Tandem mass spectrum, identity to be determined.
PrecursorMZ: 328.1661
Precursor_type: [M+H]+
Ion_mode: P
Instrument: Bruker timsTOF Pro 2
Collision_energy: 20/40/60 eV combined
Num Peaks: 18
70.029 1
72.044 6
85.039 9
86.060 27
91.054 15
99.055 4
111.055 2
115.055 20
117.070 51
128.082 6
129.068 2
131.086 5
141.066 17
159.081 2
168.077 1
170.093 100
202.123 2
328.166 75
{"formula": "C18H21N3O3", "smiles": "Cc1nnc(C2CN(C(=O)CCC=Cc3ccccc3)CCO2)o1"}
